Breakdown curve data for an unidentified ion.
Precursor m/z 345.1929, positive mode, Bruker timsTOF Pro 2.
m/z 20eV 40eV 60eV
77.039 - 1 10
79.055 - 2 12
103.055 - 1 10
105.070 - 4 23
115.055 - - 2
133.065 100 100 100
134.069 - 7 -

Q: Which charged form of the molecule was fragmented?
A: [M+H]+
Q: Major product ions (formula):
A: 133.065 C9H9O+; 105.070 C8H9+; 79.055 C6H7+
Q: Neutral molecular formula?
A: C18H24N4O3
Q: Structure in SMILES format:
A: CCn1c(C2CC(OC)CN2Cc2ccc3c(c2)CCO3)n[nH]c1=O
